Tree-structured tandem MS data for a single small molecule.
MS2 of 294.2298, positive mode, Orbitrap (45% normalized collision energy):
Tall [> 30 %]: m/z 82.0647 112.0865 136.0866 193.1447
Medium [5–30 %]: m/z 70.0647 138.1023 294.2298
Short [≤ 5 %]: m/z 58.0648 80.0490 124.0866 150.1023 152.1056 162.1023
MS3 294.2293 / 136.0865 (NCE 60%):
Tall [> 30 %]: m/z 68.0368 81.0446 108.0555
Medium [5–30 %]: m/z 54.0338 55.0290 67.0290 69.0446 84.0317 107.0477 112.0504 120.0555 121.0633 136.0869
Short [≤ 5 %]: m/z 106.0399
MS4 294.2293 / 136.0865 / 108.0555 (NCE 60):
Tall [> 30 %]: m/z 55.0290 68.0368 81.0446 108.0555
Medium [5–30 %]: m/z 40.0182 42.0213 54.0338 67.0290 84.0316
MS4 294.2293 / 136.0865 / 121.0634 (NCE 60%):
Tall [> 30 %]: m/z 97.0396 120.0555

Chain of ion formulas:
C15H28N5O+, minus C8H18N2O gives C7H10N3+, minus C2H4 gives C5H6N3+
C15H28N5O+, minus C8H18N2O gives C7H10N3+, minus CH3 gives C6H7N3+
1. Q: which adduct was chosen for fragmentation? [M+H]+
2. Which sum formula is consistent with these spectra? C15H27N5O
3. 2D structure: CCN(CC)C(=O)CN1CCN(c2nccn2CC)CC1
